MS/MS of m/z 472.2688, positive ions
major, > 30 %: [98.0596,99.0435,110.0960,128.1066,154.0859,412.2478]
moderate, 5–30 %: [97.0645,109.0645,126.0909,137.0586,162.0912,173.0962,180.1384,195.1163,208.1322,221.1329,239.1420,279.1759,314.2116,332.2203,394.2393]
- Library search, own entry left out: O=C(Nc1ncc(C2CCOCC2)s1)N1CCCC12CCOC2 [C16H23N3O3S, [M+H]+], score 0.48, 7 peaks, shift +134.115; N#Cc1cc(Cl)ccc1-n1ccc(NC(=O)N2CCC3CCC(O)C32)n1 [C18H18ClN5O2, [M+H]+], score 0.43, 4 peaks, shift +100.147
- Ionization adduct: [M+H-2H2O]+
- Neutral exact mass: 507.2832
- Molecular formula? C27H41NO8
- Annotated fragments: 412.2478 C25H34NO4+, 195.1163 C15H15+, 154.0859 C8H12NO2+, 128.1066 C7H14NO+, 126.0909 C7H12NO+, 110.0960 C7H12N+, 99.0435 C5H7O2+, 98.0596 C5H8NO+
- Neutral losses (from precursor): C2H4O2 (acetic acid) to 412.2478
- Identify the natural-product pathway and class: Fatty acids; Fatty amides
- Structure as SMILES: CC(=O)OC(C)C=CC(=O)NC1CC(C)C(CC=C(C)C=CC2OC(C)(O)CC3(CO3)C2O)OC1C
- MS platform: Orbitrap ID-X
- CE: NCE 30
